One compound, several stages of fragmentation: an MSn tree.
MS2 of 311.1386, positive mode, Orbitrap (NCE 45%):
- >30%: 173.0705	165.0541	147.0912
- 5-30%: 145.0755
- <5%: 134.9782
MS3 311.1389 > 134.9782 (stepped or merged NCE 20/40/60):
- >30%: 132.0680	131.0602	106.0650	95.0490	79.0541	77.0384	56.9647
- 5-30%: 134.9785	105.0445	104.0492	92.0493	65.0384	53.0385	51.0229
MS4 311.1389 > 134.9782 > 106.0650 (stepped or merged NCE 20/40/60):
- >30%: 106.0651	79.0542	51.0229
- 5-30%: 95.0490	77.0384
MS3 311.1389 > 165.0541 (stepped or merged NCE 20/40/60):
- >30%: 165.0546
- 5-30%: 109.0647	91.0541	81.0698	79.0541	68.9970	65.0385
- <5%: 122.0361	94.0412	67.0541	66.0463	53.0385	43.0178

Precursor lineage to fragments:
C18H19N2O3+ -(C9H10N2)-> C9H9O3+
1. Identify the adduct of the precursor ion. [M+H]+
2. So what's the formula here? C18H18N2O3
3. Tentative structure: c1c(O)c(CC)cc(C(=O)Cc2nc3ccccc3n2C)c1O
